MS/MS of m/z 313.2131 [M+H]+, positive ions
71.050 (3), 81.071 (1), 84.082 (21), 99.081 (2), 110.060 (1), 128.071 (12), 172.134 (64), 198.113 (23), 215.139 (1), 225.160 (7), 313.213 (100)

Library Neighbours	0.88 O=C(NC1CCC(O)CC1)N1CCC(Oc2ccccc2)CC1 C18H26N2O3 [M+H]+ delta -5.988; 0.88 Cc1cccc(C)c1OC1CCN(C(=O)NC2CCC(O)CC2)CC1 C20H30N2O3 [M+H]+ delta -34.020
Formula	C16H28N2O4
Groups	urea, piperidine
Smiles	O=C(NC1CCCOCC1)N1CCC(OC2CCOC2)CC1
Instrument	Bruker timsTOF Pro 2
Collision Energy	20 eV
